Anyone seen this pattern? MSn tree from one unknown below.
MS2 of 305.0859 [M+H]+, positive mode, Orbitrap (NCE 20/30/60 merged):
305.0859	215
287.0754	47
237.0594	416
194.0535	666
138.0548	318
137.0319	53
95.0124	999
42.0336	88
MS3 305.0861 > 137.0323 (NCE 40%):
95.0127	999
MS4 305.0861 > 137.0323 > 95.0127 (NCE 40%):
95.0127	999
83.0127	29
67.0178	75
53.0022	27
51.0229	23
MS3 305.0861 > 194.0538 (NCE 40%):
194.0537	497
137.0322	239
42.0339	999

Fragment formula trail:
C11H12F3N4O3+ -(C5H5NO2)-> C6H7F3N3O+
FORMULA	C11H11F3N4O3
SMILES	Cn1c(C(F)(F)F)nn(CCNC(=O)c2ccco2)c1=O
